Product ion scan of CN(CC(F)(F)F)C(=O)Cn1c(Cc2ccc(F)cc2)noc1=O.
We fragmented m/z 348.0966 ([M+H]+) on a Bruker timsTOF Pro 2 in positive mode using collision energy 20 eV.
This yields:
peaks = {109.0448: (49, "C7H6F+"), 124.0558: 174, 135.0496: (52, "C5H7F2NO+"), 136.0565: (460, "C5H8F2NO+"), 163.0669: (999, "C9H8FN2+"), 191.0618: (533, "C10H8FN2O+"), 191.0940: 23, 207.0566: (36, "C10H8FN2O2+"), 304.1069: (20, "C13H14F4N3O+"), 348.0965: (187, "C14H14F4N3O3+")}
